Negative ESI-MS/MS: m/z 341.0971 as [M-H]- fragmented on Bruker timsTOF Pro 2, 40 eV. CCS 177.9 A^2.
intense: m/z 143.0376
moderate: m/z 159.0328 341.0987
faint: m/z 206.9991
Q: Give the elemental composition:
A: C18H18N2O3S
Q: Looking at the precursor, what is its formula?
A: C18H17N2O3S-
Q: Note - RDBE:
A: 11
Q: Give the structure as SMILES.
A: O=c1ccc2cc(S(=O)(=O)NCCCc3ccccc3)ccc2[nH]1
